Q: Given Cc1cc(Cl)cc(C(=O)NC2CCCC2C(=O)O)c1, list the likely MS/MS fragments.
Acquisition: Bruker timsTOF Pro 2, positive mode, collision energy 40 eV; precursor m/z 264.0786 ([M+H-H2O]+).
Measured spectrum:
# +++ (> 30 %)
95.0500 [C6H7O+] 125.0162 [C7H6Cl+]
# ++ (5–30 %)
67.0547 [C5H7+] 153.0119 [C8H6ClO+]
# + (≤ 5 %)
65.0391 [C5H5+] 89.0390 [C7H5+]
CCS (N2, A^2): 161.1
